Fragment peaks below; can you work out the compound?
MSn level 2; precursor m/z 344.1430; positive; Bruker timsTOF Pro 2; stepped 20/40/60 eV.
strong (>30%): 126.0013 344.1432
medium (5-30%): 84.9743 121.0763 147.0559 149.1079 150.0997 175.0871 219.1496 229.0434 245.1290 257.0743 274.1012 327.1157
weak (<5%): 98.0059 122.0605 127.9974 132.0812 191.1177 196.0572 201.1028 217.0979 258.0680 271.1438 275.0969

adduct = [M+H]+
formula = C18H21N3O2S
smiles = c1(C(=O)N2CCCc3c(NC(=O)C(C)C)cccc32)csnc1C
